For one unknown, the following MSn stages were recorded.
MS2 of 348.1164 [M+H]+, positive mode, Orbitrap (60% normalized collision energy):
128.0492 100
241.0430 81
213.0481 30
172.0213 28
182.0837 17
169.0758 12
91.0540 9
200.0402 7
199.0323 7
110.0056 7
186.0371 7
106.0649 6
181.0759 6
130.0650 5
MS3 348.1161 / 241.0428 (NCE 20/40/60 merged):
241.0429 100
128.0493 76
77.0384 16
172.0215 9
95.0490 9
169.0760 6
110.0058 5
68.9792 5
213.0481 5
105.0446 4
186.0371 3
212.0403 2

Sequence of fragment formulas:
C20H18N3OS+, minus C7H9N gives C13H9N2OS+
Q: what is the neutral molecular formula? C20H17N3OS. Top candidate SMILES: Cc1ccccc1NC(=O)c1cc2c(C)nn(-c3ccccc3)c2s1.
